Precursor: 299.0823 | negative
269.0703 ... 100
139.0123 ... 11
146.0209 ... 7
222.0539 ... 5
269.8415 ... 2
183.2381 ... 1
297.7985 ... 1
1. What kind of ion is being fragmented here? [M-H]-
2. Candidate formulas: C14H13ClN6 (+1.8 ppm), C14H12F4N2O (+3.3 ppm), C17H11F3N2 (+7.1 ppm); 50 CHNOPSFCl formulas within 10 ppm
3. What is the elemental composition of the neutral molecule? C14H12F4N2O
4. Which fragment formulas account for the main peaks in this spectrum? 269.0703 C13H9F4N2-; 146.0209 C6H3F3N-
5. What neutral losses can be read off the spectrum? CH2O (formaldehyde) to 269.0703
6. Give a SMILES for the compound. OCC(Nc1ccc(C(F)(F)F)cn1)c1cccc(F)c1
7. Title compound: 2-(3-fluorophenyl)-2-{[5-(trifluoromethyl)pyridin-2-yl]amino}ethan-1-ol
8. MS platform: Bruker timsTOF Pro 2
9. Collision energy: 20/40/60 eV combined
10. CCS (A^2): 175.4
